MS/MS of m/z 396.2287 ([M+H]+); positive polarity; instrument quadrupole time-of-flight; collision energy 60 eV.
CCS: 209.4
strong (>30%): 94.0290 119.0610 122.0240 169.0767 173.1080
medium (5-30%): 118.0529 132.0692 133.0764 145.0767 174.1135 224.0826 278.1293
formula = C23H29N3O3
name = 2-(cyclohexyloxy)-N-[2-(4-hydroxypiperidin-1-yl)phenyl]pyridine-4-carboxamide
smiles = O=C(Nc1ccccc1N1CCC(O)CC1)c1ccnc(OC2CCCCC2)c1
